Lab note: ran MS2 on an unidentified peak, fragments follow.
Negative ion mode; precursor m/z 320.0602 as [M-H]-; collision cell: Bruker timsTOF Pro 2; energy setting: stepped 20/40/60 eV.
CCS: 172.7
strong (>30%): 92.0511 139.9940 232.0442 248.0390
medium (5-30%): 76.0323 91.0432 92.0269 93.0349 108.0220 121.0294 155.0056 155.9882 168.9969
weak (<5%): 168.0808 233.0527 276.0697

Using [M-H]-, the arithmetic 320.0602 + 1.0073 gives 321.0675 Da for M.
Even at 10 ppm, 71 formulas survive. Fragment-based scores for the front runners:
C15H15NO5S +1.2 ppm, 100%
C10H16ClN5O3S +3.9 ppm, 100%
C8H13ClFN9S -3.9 ppm, 99%
C9H16N5O4PS +4.4 ppm, 100%
Tie-break: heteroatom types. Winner C15H15NO5S (+1.2 ppm, RDBE 9); runner-up C10H16ClN5O3S needs more element kinds.
Taking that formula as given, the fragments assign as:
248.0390 C12H10NO3S-, loss of C3H4O2
232.0442 C12H10NO2S-, loss of C3H4O3
139.9940 C6H4O2S-, loss of C9H10NO3
108.0220 C6H4O2-, loss of C9H10NO3S
92.0511 C6H6N-, loss of C9H8O5S
Answer: C15H15NO5S, CCOc1ccc(S(=O)(=O)Nc2ccccc2)cc1C(=O)O
